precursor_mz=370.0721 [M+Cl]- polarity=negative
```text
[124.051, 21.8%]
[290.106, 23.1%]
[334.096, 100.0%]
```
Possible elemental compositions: C14H20ClF2N3S (-2.3 ppm), C15H18N3O4P (-2.4 ppm), C16H18ClN3O3 (-2.9 ppm); 35 CHNOPSFCl formulas within 5 ppm
Which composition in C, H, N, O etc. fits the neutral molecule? C16H18ClN3O3
Can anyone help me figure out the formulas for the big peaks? 334.096 C16H17ClN3O3-; 290.106 C15H17ClN3O-; 124.051 C5H6N3O-
Neutral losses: ClH (hydrogen chloride) to 334.096
Which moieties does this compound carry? carboxylic acid; amide; benzene ring; pyrazole; aryl chloride
2D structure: CC(C)(Cc1ccccc1Cl)NC(=O)Cn1ccc(C(=O)O)n1
Instrument: Orbitrap ID-X
Energy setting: NCE 20%
